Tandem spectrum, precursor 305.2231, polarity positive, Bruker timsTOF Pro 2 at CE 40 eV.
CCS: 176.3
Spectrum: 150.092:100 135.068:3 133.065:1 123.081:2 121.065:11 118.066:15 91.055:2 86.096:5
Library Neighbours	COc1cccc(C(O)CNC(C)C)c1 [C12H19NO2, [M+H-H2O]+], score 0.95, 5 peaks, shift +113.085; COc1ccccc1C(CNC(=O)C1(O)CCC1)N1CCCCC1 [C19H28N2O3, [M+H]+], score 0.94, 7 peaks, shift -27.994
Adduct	[M+H]+
Formula	C18H28N2O2
Fragments	150.092 C9H12NO+; 135.068 C8H9NO+; 121.065 C8H9O+; 118.066 C8H8N+; 86.096 C5H12N+
Rdbe	6
Smiles	COc1ccc(C(CNC(=O)C(C)C)N2CCCCC2)cc1
Name	N-[2-(4-methoxyphenyl)-2-(piperidin-1-yl)ethyl]-2-methylpropanamide
